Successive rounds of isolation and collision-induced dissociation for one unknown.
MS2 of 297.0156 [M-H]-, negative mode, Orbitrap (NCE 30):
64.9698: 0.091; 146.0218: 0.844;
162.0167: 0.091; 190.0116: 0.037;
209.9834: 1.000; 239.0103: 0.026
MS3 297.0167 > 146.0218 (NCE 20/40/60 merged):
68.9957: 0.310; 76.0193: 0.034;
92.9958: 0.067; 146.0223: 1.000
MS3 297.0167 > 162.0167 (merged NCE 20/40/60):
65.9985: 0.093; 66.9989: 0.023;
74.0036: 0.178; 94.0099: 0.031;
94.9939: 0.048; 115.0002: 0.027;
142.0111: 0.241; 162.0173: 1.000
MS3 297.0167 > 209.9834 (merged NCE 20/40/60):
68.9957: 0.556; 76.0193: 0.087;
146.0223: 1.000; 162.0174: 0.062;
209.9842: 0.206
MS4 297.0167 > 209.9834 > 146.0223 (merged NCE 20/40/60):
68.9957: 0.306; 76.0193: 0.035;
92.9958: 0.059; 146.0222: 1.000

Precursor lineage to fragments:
C9H8F3N2O4S- -(C3H5NO4S)-> C6H3F3N-
Formula: C9H9F3N2O4S
Smiles: CN(CC(=O)O)S(=O)(=O)c1ccc(C(F)(F)F)nc1
